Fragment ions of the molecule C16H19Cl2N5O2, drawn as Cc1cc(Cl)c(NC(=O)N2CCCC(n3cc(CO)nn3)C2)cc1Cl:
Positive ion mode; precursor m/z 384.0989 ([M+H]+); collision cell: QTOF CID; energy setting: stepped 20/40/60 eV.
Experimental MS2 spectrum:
strong (>30%): 84.081 [C5H10N+] 285.056 [C13H15Cl2N2O+]
medium (5-30%): 82.066 [C5H8N+] 110.061 [C6H8NO+] 137.108 153.102 [C8H13N2O+] 181.097 209.104 [C9H13N4O2+] 384.099 [C16H20Cl2N5O2+]
weak (<5%): 163.087 338.083
